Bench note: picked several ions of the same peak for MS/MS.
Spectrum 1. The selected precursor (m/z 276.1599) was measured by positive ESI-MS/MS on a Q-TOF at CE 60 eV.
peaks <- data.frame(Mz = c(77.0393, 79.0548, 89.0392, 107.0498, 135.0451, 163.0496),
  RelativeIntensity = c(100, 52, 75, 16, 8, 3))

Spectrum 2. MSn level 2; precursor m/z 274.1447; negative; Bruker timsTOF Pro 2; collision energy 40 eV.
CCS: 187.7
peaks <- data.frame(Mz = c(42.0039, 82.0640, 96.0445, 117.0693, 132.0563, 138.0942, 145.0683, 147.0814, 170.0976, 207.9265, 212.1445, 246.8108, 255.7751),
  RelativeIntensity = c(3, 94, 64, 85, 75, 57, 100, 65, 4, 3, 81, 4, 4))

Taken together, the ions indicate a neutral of 275.1526 from 276.1599 as [M+H]+, 275.1520 from 274.1447 as [M-H]-.
{"formula": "C16H21NO3", "fragments": "from the [M+H]+ precursor, 135.0451 C8H7O2+, 107.0498 C7H7O+, 89.0392 C7H5+, 79.0548 C6H7+, 77.0393 C6H5+", "smiles": "CC(C)CC1(NC(=O)c2cccc(CC(=O)O)c2)CC1"}
